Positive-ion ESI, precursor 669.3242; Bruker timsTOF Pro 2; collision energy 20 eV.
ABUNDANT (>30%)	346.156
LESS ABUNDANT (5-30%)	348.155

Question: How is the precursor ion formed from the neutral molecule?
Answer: [2M+Na]+
Question: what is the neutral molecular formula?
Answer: C16H25N3O2S
